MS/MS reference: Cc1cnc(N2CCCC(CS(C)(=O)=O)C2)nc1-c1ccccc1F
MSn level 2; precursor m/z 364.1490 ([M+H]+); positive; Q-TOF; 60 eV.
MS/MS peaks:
216.0940	100
242.1095	93
230.1095	84
202.0892	73
228.0941	50
270.1410	45
256.1254	34
187.0674	32
188.0761	24
135.0613	18
189.0827	17
215.0978	15
